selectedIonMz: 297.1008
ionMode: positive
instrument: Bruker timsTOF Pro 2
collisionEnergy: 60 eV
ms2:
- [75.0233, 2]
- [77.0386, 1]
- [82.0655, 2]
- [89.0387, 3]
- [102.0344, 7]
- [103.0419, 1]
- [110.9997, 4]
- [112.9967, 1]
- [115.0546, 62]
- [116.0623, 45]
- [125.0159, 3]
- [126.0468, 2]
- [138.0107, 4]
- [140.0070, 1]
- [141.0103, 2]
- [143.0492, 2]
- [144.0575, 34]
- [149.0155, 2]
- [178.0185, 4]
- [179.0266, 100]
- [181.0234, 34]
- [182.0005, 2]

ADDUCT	[M+H]+
FORMULA	C14H17ClN2O3
SMILES	COCCN1C(=O)NC2CC1(C)Oc1c(Cl)cccc12
